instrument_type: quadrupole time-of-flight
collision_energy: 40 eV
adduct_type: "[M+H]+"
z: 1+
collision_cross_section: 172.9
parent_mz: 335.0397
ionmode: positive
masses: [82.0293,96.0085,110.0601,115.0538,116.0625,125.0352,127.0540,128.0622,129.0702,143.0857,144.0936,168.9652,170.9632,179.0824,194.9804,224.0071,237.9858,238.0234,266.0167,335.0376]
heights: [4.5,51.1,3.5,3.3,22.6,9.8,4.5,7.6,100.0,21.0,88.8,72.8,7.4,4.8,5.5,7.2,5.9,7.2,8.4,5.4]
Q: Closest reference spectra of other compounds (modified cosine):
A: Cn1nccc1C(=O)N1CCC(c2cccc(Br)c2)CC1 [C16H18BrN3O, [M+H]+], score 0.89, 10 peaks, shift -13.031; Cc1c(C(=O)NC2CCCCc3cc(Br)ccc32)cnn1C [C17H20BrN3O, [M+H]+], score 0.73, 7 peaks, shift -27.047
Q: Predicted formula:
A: C15H15BrN2O2
Q: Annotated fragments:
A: 266.0167 C12H13BrNO+, 168.9652 C7H6Br+, 144.0936 C11H12+, 143.0857 C11H11+, 129.0702 C10H9+, 125.0352 C5H5N2O2+, 116.0625 C9H8+, 96.0085 C4H2NO2+
Q: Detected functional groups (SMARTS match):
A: amide, benzene ring, piperidine, aryl bromide
Q: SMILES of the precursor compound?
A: c1cc(Br)ccc1C1CCN(C(=O)c2ccon2)CC1
